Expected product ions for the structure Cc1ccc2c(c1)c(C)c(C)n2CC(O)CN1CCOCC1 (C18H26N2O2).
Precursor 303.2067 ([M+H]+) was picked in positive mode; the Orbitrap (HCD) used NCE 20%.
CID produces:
* (303.2064 100) [C18H27N2O2+]
* (174.1276 53) [C12H16N+]
* (100.0755 16) [C5H10NO+]
* (144.1017 16) [C7H14NO2+]
* (172.1123 3) [C12H14N+]
* (198.1275 2) [C14H16N+]
